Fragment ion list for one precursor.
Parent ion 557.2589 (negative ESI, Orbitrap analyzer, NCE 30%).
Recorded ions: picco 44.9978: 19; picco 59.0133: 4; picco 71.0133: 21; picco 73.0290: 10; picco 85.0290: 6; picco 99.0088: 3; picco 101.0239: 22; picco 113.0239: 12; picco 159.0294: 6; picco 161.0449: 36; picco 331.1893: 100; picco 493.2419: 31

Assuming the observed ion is [M+HCOO]-, M is 557.2589 - 44.9982 = 512.2607 Da.
Tolerance 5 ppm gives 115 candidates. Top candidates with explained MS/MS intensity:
C15H33F5N10O4 +0.1 ppm, 100%
C23H32N10O4 -0.2 ppm, 100%
C26H40O10 -2.8 ppm, 100%
Tie-break: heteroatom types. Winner C26H40O10 (-2.8 ppm, RDBE 7); runner-up C23H32N10O4 needs more element kinds.
Explained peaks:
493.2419 C26H37O9-, loss of CH4O3
331.1893 C20H27O4-, loss of C7H14O8
161.0449 C6H9O5-, loss of C21H32O7
113.0239 C5H5O3-, loss of C22H36O9; hexuronic-acid or hexose ring fragment
101.0239 C4H5O3-, loss of C23H36O9
71.0133 C3H3O2-, loss of C24H38O10
44.9978 CHO2-, loss of C26H40O10
Annotation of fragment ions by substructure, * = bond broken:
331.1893 *C1CCC2(C)C(CC=C3C(=O)OCC3O)C(=C)CCC2C1(C)CO
161.0449 *C1OC(CO)C(O)C(O)C1O
113.0239 *C=C1C(=O)OCC1O
101.0239 *C(O)C(O)C(*)CO
The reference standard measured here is 3-O-beta-D-Glucopyranosylandrographolide, C26H40O10, C=C1CCC2C(C)(CO)C(OC3OC(CO)C(O)C(O)C3O)CCC2(C)C1CC=C1C(=O)OCC1O.
Source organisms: Andrographis paniculata
